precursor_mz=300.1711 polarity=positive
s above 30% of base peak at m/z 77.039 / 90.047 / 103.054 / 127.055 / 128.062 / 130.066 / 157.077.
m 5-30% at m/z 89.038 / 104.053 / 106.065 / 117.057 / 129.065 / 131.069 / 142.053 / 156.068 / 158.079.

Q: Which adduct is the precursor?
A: [M+H]+
Q: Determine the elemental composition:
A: C17H21N3O2
Q: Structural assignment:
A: COC(=O)C1CCCCN1Cc1ccc(-n2cccn2)cc1
Q: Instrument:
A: Bruker timsTOF Pro 2
Q: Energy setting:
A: 60 eV
Q: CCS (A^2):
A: 172.6
